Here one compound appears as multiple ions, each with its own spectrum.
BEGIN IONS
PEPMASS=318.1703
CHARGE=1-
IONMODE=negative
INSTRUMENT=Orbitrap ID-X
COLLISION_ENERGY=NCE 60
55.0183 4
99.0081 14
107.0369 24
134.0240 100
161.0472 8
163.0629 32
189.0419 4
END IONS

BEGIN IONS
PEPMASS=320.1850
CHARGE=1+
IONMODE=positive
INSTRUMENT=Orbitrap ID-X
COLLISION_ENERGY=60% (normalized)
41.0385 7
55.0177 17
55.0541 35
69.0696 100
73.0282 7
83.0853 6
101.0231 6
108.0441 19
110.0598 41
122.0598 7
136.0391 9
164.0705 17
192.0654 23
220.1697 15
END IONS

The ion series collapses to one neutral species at 319.1776 from 318.1703 as [M-H]-; 319.1777 from 320.1850 as [M+H]+.
Neutral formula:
C18H25NO4
Fragment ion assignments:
from the [M-H]- precursor, 163.0629 C9H9NO2-, 161.0472 C9H7NO2-, 134.0240 C7H4NO2-, 107.0369 C6H5NO-, 99.0081 C4H3O3-
Connectivity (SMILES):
O=C(O)CCC(=O)Nc1ccc(OCCC2CCCCC2)cc1
